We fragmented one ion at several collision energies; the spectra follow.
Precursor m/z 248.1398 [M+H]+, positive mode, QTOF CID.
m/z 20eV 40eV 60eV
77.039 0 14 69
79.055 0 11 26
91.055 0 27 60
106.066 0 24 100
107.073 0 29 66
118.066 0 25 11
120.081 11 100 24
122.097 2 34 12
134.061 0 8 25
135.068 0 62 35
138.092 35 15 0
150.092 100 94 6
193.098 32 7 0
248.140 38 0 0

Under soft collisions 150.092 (C9H12NO+) leads; under hard collisions 106.066 (C7H8N+) leads.
{"fragments": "193.098 C10H13N2O2+; 150.092 C9H12NO+; 138.092 C8H12NO+; 135.068 C8H9NO+; 134.061 C8H8NO+; 122.097 C8H12N+; 120.081 C8H10N+; 118.066 C8H8N+", "formula": "C13H17N3O2", "smiles": "C#CCNC(=O)NCc1c(C)cc(C)nc1OC"}
